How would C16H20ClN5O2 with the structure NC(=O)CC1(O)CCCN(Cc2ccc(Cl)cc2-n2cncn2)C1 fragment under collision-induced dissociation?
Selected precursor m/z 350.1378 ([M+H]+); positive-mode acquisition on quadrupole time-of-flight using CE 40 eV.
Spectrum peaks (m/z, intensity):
strong (>30%): 192.0326 157.0639
medium (5-30%): 96.0816 287.1066
weak (<5%): 165.0219 123.0684 140.0948
Ion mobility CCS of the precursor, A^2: 178.6
